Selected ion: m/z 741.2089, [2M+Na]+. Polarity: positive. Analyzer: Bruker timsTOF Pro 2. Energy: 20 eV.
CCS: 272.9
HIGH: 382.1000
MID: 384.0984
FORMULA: C18H18FN3O2S
